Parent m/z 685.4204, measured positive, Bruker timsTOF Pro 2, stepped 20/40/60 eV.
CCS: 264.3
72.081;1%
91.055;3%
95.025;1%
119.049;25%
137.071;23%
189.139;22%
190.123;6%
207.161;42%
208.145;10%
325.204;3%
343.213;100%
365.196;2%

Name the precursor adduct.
[2M+H]+
Proposed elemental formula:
C19H26N4O2
Major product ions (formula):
343.213 C19H27N4O2+, 325.204 C19H25N4O+, 208.145 C11H18N3O+, 207.161 C11H19N4+, 190.123 C12H16NO+, 189.139 C12H17N2+, 137.071 C7H9N2O+, 119.049 C8H7O+
Give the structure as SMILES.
CCCn1cc(C(=O)NC(C)C(C)NC(=O)c2ccccc2C)cn1
